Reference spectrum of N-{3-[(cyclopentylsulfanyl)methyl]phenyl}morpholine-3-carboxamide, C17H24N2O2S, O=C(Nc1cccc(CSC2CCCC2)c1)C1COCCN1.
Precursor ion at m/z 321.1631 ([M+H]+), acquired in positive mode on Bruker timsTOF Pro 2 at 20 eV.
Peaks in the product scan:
> mz 84.045 abund 3
> mz 86.061 abund 100
> mz 191.119 abund 10
> mz 219.114 abund 23
> mz 253.101 abund 3
> mz 321.164 abund 18
